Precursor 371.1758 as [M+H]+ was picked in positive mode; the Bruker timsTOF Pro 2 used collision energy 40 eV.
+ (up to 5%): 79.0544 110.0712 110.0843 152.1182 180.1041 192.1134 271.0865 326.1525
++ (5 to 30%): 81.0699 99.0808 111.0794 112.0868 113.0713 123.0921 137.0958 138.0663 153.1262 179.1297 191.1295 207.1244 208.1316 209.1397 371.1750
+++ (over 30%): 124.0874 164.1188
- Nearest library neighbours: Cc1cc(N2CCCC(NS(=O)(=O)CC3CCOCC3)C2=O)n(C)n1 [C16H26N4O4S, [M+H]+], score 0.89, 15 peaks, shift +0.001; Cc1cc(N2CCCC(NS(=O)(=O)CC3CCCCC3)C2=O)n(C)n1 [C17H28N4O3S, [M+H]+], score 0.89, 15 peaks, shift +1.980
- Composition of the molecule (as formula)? C16H26N4O4S
- Structural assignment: Cc1cc(N2CCCC(NS(=O)(=O)CC3CCCCO3)C2=O)n(C)n1
